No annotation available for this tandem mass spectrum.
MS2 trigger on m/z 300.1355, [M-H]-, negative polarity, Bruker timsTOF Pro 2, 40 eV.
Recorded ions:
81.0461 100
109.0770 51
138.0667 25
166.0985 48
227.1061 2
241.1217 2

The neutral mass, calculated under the [M-H]- assumption, is 300.1355 + 1.0073 = 301.1428 Da.
Got 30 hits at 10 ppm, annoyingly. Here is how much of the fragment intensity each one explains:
C16H19N3O3 +0.4 ppm, 100%
C14H16FN7 -7.8 ppm, 100%
C12H15N9O +9.4 ppm, 100%
Fragment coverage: C16H19N3O3 equals C14H16FN7. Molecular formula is C16H19N3O3 (+0.4 ppm, RDBE 9).
Consistent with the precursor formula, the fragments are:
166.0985 C8H12N3O-, loss of C8H6O2
138.0667 C6H8N3O-, loss of C10H10O2
109.0770 C6H9N2-, loss of C10H9NO3
81.0461 C4H5N2-, loss of C12H13NO3
Fragment-to-structure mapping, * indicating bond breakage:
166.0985 *N(C)C(=O)c1cc(C)nn1CC
138.0667 *N(C)C(=O)c1cc(C)nn1*
109.0770 *c1cc(C)nn1CC
81.0461 *c1cc(C)nn1*
The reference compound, CCn1nc(C)cc1C(=O)N(C)Cc1ccc(C(=O)O)cc1, has the formula C16H19N3O3.
